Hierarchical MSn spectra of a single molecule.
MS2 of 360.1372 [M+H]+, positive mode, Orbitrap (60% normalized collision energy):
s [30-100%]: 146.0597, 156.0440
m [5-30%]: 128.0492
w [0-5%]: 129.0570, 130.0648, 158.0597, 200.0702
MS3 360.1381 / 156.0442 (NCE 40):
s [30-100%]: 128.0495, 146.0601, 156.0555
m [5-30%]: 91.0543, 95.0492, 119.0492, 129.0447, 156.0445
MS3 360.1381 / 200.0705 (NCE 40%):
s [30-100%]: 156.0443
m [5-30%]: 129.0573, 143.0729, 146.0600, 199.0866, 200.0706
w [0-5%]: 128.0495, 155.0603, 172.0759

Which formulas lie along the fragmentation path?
C18H22N3O3S+, minus C8H16N2O2S gives C10H6NO+
C18H22N3O3S+, minus C6H12N2OS gives C12H10NO2+
Neutral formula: C18H21N3O3S. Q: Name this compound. 9-imino-4-(isoquinoline-7-carbonyl)-1-oxa-9lambda6-thia-4-azaspiro[5.5]undecan-9-one. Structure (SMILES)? O1CCN(C(=O)c2ccc3ccncc3c2)CC12CCS(=N)(=O)CC2.
